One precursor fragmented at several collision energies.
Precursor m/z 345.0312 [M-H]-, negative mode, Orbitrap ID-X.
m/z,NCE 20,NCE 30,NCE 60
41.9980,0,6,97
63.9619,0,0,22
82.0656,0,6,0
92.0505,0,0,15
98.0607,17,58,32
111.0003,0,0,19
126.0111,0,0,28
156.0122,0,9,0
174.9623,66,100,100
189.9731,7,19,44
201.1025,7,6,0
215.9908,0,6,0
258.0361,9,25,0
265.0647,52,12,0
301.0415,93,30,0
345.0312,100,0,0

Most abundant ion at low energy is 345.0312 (C13H14ClN2O5S-); at high energy it is 174.9623 (C6H4ClO2S-).
Major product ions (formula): 301.0415 C12H14ClN2O3S-; 265.0647 C12H13N2O3S-; 258.0361 C11H13ClNO2S-; 189.9731 C6H5ClNO2S-; 174.9623 C6H4ClO2S-; 111.0003 C6H4Cl-; 98.0607 C5H8NO-; 92.0505 C6H6N-. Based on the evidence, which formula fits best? C13H15ClN2O5S. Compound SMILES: O=C(O)c1ccc(S(=O)(=O)N2CCCC(C(N)=O)C2)c(Cl)c1.
